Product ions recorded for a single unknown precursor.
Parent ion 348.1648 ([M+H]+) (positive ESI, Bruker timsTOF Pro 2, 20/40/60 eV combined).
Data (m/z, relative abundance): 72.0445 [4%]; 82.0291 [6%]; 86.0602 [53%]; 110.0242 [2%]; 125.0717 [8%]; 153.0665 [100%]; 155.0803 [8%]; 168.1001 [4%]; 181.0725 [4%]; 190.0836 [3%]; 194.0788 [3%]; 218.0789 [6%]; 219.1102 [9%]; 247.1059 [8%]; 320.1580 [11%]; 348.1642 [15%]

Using [M+H]+, the arithmetic 348.1648 - 1.0073 gives 347.1575 Da for M.
formula_candidates=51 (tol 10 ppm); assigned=C14H20F3N5O2; error=+1.8 ppm; rdbe=6
So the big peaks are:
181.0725 C7H9N4O2+, loss of C7H12F3N
168.1001 C7H13F3N+, loss of C7H8N4O2
86.0602 C4H8NO+, loss of C10H13F3N4O
82.0291 C4H4NO+, loss of C10H17F3N4O
72.0445 C3H6NO+, loss of C11H15F3N4O
Substructures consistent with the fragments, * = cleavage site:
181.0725 *C(=O)c1cn(CC(=O)N(C)C)nn1
168.1001 *N1CCCCCC1C(F)(F)F
86.0602 *CC(=O)N(C)C
72.0445 *C(=O)N(C)C
Output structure CN(C)C(=O)Cn1cc(C(=O)N2CCCCCC2C(F)(F)F)nn1, formula C14H20F3N5O2.
